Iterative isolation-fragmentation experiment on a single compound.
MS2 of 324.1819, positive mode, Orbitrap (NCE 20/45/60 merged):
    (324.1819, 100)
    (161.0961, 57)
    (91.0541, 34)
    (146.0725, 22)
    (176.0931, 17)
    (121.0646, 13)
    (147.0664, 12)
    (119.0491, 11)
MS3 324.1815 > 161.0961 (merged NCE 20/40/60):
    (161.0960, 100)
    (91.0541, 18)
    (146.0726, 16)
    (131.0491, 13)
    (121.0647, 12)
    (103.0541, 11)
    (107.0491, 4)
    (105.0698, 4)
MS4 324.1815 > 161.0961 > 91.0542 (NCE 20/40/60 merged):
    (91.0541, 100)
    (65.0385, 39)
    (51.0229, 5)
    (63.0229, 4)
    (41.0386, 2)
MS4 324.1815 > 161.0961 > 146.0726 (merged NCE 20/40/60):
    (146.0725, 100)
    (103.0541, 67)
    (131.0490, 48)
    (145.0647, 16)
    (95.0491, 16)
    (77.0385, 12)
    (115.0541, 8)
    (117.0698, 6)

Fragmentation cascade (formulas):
C18H22N5O+ -(C7H9N5)-> C11H13O+ -(C4H6O)-> C7H7+
C18H22N5O+ -(C7H9N5)-> C11H13O+ -(CH3)-> C10H10O+
Question: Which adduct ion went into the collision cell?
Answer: [M+H]+
Question: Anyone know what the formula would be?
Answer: C18H21N5O
Question: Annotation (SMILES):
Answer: COc1cccc(C2CCCN2c2nc(C)nc3c2cnn3C)c1
